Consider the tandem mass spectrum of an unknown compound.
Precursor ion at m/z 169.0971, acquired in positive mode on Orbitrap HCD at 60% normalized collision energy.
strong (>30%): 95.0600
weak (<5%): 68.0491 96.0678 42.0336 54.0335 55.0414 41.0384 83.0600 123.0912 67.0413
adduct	[M+H]+
neutral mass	168.0899
formula	C8H12N2O2
groups	carboxylic acid, pyrazole
smiles	CC(Cc1ccnn1C)C(=O)O
